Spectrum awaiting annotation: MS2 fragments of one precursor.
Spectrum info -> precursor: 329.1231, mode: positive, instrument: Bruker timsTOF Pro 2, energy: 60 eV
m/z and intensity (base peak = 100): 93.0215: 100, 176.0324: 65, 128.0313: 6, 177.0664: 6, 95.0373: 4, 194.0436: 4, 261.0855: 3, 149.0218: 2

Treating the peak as [M+H]+ leaves a neutral of 329.1231 - 1.0073 = 328.1158 Da.
Mass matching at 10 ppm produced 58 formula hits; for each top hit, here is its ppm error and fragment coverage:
C10H17N8O3P -0.9 ppm, 100%
C14H15F3N4O2 +3.4 ppm, 100%
C16H16N4O4 -4.1 ppm, 100%
C12H12N10O2 +4.1 ppm, 100%
C16H16N4O4 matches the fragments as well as C14H15F3N4O2; still, the formula is C14H15F3N4O2 (+3.4 ppm, RDBE 8).
Fragment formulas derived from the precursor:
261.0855 C11H12F3N2O2+, loss of C3H4N2
177.0664 C9H9N2O2+, loss of C5H7F3N2
176.0324 C7H5F3NO+, loss of C7H11N3O
Assign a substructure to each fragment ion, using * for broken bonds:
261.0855 *CCN(C)C(=O)c1cccc(OCC(F)(F)F)n1
176.0324 *c1cccc(OCC(F)(F)F)n1
Thus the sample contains N-methyl-N-[2-(1H-pyrazol-1-yl)ethyl]-6-(2,2,2-trifluoroethoxy)pyridine-2-carboxamide (C14H15F3N4O2), drawn as FC(F)(F)COc1cccc(C(=O)N(C)CCn2cccn2)n1.
